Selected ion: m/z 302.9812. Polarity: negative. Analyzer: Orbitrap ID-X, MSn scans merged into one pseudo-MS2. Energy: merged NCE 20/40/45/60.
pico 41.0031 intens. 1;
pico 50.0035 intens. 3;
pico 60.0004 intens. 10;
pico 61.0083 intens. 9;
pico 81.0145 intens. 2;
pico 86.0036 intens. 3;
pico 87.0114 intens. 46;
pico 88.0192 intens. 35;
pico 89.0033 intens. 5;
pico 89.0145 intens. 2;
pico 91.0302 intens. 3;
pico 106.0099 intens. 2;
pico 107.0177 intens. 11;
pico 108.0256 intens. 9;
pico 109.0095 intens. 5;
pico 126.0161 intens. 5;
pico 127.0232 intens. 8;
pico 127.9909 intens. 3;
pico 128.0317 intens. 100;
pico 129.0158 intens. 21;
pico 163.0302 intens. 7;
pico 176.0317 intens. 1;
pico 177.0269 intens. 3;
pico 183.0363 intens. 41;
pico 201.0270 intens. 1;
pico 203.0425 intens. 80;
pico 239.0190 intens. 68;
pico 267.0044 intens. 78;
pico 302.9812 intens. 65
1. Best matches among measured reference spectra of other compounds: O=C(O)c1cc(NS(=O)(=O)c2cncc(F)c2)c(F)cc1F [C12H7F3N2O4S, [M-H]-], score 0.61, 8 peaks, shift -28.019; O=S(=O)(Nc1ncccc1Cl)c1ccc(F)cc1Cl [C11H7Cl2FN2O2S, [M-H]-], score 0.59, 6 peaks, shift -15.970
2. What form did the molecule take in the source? [M-H]-
3. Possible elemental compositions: C11H7ClF2N2O2S (0.0 ppm), C6H4F4N4O4S (-1.5 ppm), C13H6FN2O2PS (+4.3 ppm); 33 CHNOPSFCl formulas within 5 ppm
4. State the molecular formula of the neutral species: C11H7ClF2N2O2S
5. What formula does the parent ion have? C11H6ClF2N2O2S-
6. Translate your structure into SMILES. O=S(=O)(Nc1ccc(F)c(F)c1)c1cccnc1Cl
